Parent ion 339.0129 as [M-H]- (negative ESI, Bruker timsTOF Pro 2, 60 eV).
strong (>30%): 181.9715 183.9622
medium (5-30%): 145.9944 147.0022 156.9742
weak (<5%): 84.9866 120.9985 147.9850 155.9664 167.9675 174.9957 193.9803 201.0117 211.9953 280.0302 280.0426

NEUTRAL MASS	340.0219
FORMULA	C13H13ClN4OS2
RDBE	9
SMILES	O=C(Nc1ccc(Sc2nncs2)c(Cl)c1)C1CCNC1
